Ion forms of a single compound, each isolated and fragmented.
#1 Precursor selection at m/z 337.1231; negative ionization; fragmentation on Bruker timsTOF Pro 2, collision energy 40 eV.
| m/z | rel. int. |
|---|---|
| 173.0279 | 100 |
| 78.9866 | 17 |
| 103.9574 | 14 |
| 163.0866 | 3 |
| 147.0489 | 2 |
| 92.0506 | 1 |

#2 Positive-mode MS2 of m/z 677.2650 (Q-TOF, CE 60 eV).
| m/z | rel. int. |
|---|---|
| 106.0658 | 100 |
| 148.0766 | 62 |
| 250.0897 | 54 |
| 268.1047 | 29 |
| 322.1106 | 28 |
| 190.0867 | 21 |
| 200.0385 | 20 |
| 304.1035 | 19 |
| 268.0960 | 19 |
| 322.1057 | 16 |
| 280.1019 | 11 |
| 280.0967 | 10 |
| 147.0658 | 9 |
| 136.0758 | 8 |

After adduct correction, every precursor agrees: 338.1304 from 337.1231 as [M-H]-; 338.1289 from 677.2650 as [2M+H]+.
Formula: C16H22N2O4S
Fragments: from the [M-H]- precursor, 173.0279 C7H9O3S-; 103.9574 C2O3S-; 78.9866 CH3O2S-
Smiles: NC(=O)CCN(C(=O)CS(=O)(=O)C1CCCC1)c1ccccc1
